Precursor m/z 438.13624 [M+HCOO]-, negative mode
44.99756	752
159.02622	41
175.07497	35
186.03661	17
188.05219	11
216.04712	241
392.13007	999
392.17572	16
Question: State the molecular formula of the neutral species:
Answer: C23H23NO3S
Question: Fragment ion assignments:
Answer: 392.13007 C23H22NO3S-; 175.07497 C11H11O2-; 159.02622 C10H7S-
Question: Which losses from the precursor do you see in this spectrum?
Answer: CH2O2 (formic acid from the adduct) to 392.13007
Question: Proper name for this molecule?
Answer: N-[(1-hydroxy-6-methoxy-1,2,3,4-tetrahydronaphthalen-1-yl)methyl]-4-(thiophen-3-yl)benzamide
Question: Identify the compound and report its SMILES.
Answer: C1CCC(O)(CNC(=O)c2ccc(-c3ccsc3)cc2)c2ccc(OC)cc21
Question: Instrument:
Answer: Orbitrap ID-X
Question: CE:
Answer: NCE 20
